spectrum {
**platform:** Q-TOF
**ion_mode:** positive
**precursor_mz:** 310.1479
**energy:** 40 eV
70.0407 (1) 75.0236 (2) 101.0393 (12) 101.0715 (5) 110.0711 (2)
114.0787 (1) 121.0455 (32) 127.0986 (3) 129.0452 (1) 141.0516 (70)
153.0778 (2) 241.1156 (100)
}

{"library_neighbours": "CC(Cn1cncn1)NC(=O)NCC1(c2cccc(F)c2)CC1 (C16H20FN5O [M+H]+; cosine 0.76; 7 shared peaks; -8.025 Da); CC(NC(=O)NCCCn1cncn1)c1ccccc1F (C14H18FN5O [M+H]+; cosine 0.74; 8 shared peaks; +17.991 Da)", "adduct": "[M+H]+", "formula": "C14H17F2N5O", "fragments": "241.1156 C12H15F2N2O+, 141.0516 C8H7F2+, 101.0715 C4H9N2O+", "smiles": "CC(Cn1cncn1)NC(=O)NCCc1cc(F)ccc1F"}
